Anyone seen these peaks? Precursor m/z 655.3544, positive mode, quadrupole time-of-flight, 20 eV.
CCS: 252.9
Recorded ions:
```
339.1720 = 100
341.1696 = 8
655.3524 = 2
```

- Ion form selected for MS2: [2M+Na]+
- Molecular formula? C15H28N2O3S
- Elemental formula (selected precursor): C30H56N4NaO6S2+
